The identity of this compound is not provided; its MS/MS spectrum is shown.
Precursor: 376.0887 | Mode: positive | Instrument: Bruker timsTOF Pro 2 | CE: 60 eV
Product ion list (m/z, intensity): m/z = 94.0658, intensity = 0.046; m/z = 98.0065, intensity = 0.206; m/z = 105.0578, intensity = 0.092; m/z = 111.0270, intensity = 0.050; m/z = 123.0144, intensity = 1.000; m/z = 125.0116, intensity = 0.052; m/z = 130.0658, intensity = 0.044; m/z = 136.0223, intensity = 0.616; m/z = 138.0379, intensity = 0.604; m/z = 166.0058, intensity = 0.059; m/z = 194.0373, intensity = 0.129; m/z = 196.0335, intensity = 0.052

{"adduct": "[M+H]+", "formula": "C18H18ClN3O2S", "groups": "amide, lactam, benzene ring, thiazole, aryl chloride", "smiles": "O=C(NC(c1nccs1)C1CC1)c1cc(N2CCCC2=O)ccc1Cl", "name": "2-chloro-N-[cyclopropyl(1,3-thiazol-2-yl)methyl]-5-(2-oxopyrrolidin-1-yl)benzamide"}
